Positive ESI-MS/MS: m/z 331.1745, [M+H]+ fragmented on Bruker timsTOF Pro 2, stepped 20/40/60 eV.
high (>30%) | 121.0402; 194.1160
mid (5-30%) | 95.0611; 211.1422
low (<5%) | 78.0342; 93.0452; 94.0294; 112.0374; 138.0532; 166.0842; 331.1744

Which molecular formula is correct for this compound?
C15H21F3N4O
Deduced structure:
O=C(NCCC1CCN(CC(F)(F)F)CC1)Nc1cccnc1
